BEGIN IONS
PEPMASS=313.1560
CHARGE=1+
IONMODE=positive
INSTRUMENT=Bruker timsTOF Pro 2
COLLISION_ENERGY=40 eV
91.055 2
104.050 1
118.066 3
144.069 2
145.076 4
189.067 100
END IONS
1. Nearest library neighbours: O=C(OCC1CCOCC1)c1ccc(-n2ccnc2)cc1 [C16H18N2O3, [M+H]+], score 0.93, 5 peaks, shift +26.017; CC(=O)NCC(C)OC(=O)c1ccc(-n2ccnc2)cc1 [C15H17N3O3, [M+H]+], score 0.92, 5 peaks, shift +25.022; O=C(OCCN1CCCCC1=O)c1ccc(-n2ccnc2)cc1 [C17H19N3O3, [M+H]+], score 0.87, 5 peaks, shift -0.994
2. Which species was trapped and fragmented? [M+H]+
3. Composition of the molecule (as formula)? C18H20N2O3
4. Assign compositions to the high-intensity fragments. 189.067 C10H9N2O2+; 145.076 C9H9N2+
5. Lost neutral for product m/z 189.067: C8H12O
6. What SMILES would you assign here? CC1(C)C2OCCC2C1OC(=O)c1ccc(-n2ccnc2)cc1
7. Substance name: 7,7-dimethyl-2-oxabicyclo[3.2.0]heptan-6-yl 4-(1H-imidazol-1-yl)benzoate
